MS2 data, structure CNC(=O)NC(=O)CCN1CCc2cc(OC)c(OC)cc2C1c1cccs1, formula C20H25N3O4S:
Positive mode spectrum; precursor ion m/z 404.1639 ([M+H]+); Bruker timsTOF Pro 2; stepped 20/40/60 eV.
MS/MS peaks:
S, above 30% of base peak: 97.0113 [C5H5S+]; 373.1223 [C19H21N2O4S+]
M, 5-30%: 176.0821; 204.1030 [C12H14NO2+]; 259.0801 [C15H15O2S+]; 288.1063 [C16H18NO2S+]; 289.1182 [C15H17N2O4+]; 404.1642 [C20H26N3O4S+]
W, below 5%: 191.0945 [C11H13NO2+]; 225.0920; 247.0827; 276.1107
CCS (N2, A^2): 199.3
